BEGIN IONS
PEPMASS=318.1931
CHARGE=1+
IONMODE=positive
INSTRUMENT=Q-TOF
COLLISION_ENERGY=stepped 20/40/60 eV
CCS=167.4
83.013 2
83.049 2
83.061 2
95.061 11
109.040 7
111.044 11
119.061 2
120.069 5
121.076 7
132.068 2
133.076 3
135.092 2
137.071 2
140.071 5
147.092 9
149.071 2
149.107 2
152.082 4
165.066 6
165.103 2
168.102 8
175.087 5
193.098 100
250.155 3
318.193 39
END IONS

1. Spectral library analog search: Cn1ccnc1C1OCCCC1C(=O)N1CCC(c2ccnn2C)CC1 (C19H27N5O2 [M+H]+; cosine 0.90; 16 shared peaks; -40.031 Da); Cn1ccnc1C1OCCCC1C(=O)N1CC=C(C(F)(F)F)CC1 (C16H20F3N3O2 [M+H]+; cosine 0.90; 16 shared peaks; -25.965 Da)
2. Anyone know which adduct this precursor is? [M+H]+
3. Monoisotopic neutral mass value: 317.1852
4. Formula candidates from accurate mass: C11H26F3N5S (-0.9 ppm), C16H23N5O2 (+2.0 ppm), C10H25F2N5O4 (-5.2 ppm), C14H22F3N5 (+9.8 ppm); 15 CHNOPSFCl formulas within 10 ppm
5. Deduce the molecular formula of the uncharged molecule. C16H23N5O2
6. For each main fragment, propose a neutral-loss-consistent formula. 193.098 C10H13N2O2+; 111.044 C6H7O2+; 95.061 C5H7N2+
7. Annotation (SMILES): CN(CCn1cccn1)C(=O)C1CCCOC1c1nccn1C
